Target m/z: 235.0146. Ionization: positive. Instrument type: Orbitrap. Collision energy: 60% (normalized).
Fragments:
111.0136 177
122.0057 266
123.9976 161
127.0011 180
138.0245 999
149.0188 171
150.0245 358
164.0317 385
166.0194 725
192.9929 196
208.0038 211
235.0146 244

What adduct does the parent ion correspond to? [M+H]+
What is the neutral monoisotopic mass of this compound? 234.0075
Possible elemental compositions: C8H5F3N2OS (-0.6 ppm), C10H3FN2O4 (-1.5 ppm), C5H4ClFN6O2 (+2.1 ppm); 13 CHNOPSFCl formulas within 5 ppm
Composition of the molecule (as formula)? C8H5F3N2OS
Write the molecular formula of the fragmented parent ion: C8H6F3N2OS+
Give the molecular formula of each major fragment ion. 166.0194 C7H6N2OS+, 150.0245 C7H6N2S+, 138.0245 C6H6N2S+, 122.0057 C6H4NS+
Detected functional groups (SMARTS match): benzene ring; thiazole; trifluoromethyl
In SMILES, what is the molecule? Nc1nc2ccc(OC(F)(F)F)cc2s1
Any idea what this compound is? riluzole
